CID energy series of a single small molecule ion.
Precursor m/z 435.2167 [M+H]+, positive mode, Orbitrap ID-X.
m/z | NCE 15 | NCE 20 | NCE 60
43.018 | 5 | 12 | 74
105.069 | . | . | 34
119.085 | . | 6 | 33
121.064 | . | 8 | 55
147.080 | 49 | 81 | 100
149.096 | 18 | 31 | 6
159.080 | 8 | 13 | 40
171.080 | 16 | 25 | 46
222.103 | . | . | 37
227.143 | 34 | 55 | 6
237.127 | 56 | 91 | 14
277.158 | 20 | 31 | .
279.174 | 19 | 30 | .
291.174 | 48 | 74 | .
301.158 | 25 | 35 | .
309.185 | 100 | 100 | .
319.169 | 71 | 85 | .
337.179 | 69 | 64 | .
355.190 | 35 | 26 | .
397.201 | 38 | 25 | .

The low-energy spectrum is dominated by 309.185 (C21H25O2+), the high-energy spectrum by 147.080 (C10H11O+).
{"fragments": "397.201 C24H29O5+; 355.190 C22H27O4+; 337.179 C22H25O3+; 319.169 C22H23O2+; 309.185 C21H25O2+; 279.174 C20H23O+; 277.158 C20H21O+; 237.127 C17H17O+", "formula": "C24H31FO6", "smiles": "CC(=O)OCC(=O)C1(O)C(C)CC2C3CCC4=CC(=O)C=CC4(C)C3(F)C(O)CC21C", "name": "Dexamethasone acetate"}
